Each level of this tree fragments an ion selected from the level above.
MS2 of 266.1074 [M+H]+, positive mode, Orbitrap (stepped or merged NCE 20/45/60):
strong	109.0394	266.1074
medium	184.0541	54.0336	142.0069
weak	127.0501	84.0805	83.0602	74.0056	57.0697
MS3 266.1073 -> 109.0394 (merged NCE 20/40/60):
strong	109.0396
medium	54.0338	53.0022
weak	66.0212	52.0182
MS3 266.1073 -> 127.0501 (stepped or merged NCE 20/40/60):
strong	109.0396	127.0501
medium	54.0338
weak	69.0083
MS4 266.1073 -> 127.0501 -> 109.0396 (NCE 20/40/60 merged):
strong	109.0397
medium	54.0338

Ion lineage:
C11H16N5OS+ -(C6H11N3S)-> C5H5N2O+
{"formula": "C11H15N5OS", "smiles": "N(C(=O)c1ccnn1C)c1nnc(CC(C)C)s1", "name": "1-methyl-N-[5-(2-methylpropyl)-1,3,4-thiadiazol-2-yl]-1H-pyrazole-5-carboxamide"}
